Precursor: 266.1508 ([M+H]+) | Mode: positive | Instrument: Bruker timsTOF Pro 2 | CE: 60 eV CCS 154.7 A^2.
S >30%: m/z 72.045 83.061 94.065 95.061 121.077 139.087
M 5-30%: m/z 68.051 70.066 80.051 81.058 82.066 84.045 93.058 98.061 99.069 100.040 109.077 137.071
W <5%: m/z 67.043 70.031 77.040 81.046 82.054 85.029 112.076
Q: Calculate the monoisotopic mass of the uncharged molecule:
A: 265.1426
Q: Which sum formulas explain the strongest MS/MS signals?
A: 139.087 C7H11N2O+, 121.077 C7H9N2+, 95.061 C5H7N2+, 83.061 C4H7N2+, 72.045 C3H6NO+
Q: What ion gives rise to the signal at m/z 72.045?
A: C3H6NO+
Q: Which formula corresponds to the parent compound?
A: C13H19N3O3
Q: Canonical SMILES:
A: Cc1cnn(CC2CN(C3CCOC3=O)CCO2)c1
Q: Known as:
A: 3-{2-[(4-methyl-1H-pyrazol-1-yl)methyl]morpholin-4-yl}oxolan-2-one
